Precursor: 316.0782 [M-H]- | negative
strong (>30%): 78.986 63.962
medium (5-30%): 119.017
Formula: C14H20ClNO3S
Rdbe: 5
Smiles: CCC(CC)(CNC(=O)c1cccc(Cl)c1)S(C)(=O)=O
Name: 3-chloro-N-(2-ethyl-2-methanesulfonylbutyl)benzamide
Instrument: Bruker timsTOF Pro 2
Collision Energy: 60 eV
Ccs: 172.2
